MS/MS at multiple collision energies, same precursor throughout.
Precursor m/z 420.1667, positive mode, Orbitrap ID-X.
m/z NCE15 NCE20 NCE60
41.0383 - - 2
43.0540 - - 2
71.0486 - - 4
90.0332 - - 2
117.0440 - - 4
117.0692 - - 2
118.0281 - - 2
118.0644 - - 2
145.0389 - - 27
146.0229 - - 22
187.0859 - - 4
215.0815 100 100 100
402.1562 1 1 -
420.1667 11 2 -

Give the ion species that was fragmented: [M+H]+. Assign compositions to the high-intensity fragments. 215.0815 C12H11N2O2+. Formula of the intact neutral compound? C22H21N5O4. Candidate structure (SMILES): CC(C)c1nc(-c2ccc(C(=O)NCc3noc(COc4ccccc4)n3)cc2)no1. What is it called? N-{[5-(PHENOXYMETHYL)-1,2,4-OXADIAZOL-3-YL]METHYL}-4-[5-(PROPAN-2-YL)-1,2,4-OXADIAZOL-3-YL]BENZAMIDE.
